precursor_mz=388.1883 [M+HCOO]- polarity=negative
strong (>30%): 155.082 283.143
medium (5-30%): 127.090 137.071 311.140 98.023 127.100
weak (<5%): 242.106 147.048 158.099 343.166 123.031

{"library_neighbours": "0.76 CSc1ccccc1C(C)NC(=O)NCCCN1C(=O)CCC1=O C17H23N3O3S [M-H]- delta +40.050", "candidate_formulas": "C10H27FN7O3P (+1.1 ppm), C14H28F3N3OS (-1.2 ppm), C19H25N3O3 (+1.5 ppm), C16H26FN3O4 (-1.9 ppm), C15H21N9O (+9.3 ppm); 39 CHNOPSFCl formulas within 10 ppm", "formula": "C19H25N3O3", "fragments": "311.140 C18H19N2O3-, 283.143 C17H19N2O2-, 155.082 C7H11N2O2-, 137.071 C7H9N2O-, 127.090 C6H11N2O-", "rdbe": "9", "groups": "imide; urea; benzene ring", "smiles": "O=C(NCCCN1C(=O)CCC1=O)NC1CCCCc2ccccc21", "instrument": "Bruker timsTOF Pro 2", "collision_energy": "40 eV", "ccs": "192.8"}
